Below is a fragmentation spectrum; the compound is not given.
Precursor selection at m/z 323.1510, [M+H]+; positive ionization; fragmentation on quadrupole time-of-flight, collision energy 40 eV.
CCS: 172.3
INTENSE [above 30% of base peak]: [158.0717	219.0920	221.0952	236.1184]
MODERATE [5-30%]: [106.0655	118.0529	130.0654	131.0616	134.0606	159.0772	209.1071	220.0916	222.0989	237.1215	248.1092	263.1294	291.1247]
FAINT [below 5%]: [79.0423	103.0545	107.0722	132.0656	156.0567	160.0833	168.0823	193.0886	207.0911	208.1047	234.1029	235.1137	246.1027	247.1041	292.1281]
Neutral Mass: 322.1430
Fragments: 291.1247 C17H15N4O+; 158.0717 C9H8N3+; 130.0654 C9H8N+
Neutral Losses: CH4O (methanol) to 291.1247
Formula: C18H18N4O2
Groups: ester; methoxy; aniline nitrogen; benzene ring; pyridine; pyrazole
Smiles: COC(=O)c1cc(NCc2c[nH]nc2-c2cccnc2)ccc1C
